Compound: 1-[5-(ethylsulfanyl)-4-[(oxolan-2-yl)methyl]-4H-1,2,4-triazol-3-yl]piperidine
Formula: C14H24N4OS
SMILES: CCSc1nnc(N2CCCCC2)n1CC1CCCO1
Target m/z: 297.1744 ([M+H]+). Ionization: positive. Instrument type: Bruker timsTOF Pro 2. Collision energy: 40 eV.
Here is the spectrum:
155.0645 [33]
183.0705 [33]
185.0863 [74]
211.1021 [46]
212.1092 [47]
213.1178 [100]
269.1439 [35]
297.1755 [71]
